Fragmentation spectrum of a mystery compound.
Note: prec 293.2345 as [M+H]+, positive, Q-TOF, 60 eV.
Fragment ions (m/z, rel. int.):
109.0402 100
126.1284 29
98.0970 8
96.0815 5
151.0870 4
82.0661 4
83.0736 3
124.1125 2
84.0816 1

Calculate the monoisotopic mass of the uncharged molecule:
292.2263
Interpret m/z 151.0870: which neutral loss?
C8H18N2
Composition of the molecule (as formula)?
C16H28N4O
Suggested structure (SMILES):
Cc1cc(C(=O)NCC2(C)CCN(C)CC2)nn1C(C)C
Chemical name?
N-[(1,4-dimethylpiperidin-4-yl)methyl]-5-methyl-1-(propan-2-yl)-1H-pyrazole-3-carboxamide
